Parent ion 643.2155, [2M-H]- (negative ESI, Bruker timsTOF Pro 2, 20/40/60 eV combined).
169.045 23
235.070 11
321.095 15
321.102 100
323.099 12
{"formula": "C14H18N4O3S", "smiles": "CCc1nc(C)c(C(=O)Nc2ccn(C(C)(C)C(=O)O)n2)s1"}
